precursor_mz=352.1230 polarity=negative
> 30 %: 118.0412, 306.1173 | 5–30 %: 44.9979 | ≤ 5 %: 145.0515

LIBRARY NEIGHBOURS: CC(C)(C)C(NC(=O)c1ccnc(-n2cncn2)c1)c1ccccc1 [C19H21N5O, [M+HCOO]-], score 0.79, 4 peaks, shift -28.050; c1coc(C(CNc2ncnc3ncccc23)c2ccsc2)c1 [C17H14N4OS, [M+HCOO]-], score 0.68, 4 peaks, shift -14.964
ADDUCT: [M+HCOO]-
FORMULA: C14H15F2N5O
SMILES: O=C(NC1CCC(F)(F)CC1)c1cccnc1-n1cncn1
NAME: N-(4,4-difluorocyclohexyl)-2-(1H-1,2,4-triazol-1-yl)pyridine-3-carboxamide
INSTRUMENT: Orbitrap ID-X
COLLISION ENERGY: stepped or merged NCE 15/20/60
